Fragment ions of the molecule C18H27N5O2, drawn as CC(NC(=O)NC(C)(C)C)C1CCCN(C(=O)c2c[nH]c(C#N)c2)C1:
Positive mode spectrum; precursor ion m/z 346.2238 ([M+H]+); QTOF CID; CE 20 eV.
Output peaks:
273.1345/69.6 247.1555/100.0 230.1294/89.3 162.0666/2.5 155.1180/9.0 112.1123/13.9 74.0968/6.5
